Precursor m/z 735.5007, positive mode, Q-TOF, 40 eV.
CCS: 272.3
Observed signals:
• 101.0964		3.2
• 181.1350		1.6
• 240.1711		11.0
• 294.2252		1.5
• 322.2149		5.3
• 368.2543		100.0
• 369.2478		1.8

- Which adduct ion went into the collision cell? [2M+H]+
- What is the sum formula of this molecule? C19H33N3O4
- Which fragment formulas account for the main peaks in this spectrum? 368.2543 C19H34N3O4+; 240.1711 C12H22N3O2+; 101.0964 C6H13O+
- What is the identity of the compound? rac-N-[(2R,3S)-1'-(2-ethoxypentanoyl)-6-oxo-[2,4'-bipiperidin]-3-yl]acetamide
- Annotation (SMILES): CCCC(OCC)C(=O)N1CCC(C2NC(=O)CCC2NC(C)=O)CC1
